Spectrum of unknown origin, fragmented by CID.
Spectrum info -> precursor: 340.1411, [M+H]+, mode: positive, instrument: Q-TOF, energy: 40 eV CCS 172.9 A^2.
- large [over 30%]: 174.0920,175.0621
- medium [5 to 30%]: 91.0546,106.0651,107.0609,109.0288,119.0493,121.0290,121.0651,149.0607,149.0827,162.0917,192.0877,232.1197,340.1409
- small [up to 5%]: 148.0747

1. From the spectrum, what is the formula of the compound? C17H17N5O3
2. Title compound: N-[(2,3-dihydro-1,4-benzodioxin-2-yl)methyl]-5,7-dimethyl-[1,2,4]triazolo[1,5-a]pyrimidine-2-carboxamide
3. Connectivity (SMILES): Cc1cc(C)n2nc(C(=O)NCC3COc4ccccc4O3)nc2n1
